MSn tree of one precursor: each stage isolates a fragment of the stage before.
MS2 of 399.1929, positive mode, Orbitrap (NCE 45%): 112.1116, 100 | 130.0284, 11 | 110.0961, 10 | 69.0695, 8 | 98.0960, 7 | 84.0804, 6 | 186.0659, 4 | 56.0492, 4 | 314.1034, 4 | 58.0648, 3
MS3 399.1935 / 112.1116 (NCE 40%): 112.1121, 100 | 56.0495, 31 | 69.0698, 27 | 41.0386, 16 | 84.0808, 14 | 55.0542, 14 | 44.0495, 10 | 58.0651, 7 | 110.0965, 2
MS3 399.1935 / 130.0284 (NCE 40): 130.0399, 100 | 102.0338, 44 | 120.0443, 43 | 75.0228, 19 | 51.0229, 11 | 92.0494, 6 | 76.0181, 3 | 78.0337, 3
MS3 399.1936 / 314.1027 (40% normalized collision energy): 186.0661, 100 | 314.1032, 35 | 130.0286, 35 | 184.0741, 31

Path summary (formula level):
C23H23N6O+, minus C16H9N5O gives C7H14N+
C23H23N6O+, minus C15H19N5 gives C8H4NO+
C23H23N6O+, minus C5H11N gives C18H12N5O+
Adduct	[M+H]+
Formula	C23H22N6O
Smiles	c12ccc(-c3noc(-c4ccc(C#N)cc4)n3)cc1ncn2CCN1CCCCC1
Name	4-(3-{1-[2-(PIPERIDIN-1-YL)ETHYL]-1H-1,3-BENZODIAZOL-5-YL}-1,2,4-OXADIAZOL-5-YL)BENZONITRILE
